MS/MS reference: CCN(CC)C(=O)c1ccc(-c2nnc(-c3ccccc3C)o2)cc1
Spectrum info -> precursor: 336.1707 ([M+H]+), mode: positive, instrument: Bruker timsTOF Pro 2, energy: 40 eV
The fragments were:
strong (>30%): 263.0819 146.0240 119.0493
medium (5-30%): 293.1651 204.1022 179.0851 178.0781 118.0292 105.0336 91.0542 90.0341
weak (<5%): 235.0863
Ion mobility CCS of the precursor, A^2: 191.2
